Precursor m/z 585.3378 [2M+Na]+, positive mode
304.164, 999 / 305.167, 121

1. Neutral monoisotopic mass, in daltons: 281.1739
2. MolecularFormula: C14H23N3O3
3. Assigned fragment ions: 304.164 C14H23N3NaO3+
4. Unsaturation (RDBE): 5
5. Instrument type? Bruker timsTOF Pro 2
6. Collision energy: 40 eV
7. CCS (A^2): 252.8
